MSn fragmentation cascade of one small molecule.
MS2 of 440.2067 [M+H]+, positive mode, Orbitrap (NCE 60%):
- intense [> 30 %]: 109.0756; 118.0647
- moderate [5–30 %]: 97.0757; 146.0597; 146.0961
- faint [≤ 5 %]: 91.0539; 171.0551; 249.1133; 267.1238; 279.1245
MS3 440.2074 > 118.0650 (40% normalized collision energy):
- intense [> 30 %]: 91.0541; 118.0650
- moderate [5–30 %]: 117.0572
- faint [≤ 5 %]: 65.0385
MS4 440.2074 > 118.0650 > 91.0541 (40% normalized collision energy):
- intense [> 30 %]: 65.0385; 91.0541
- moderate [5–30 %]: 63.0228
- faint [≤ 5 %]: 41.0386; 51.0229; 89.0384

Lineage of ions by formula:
C26H26N5O2+ -(C18H18N4O2)-> C8H8N+ -(CHN)-> C7H7+
1. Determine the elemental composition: C26H25N5O2
2. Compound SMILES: Cc1cc(C)n(-c2nc(-c3ccccc3)cc(=O)n2CC(=O)N2CCCc3ccccc32)n1
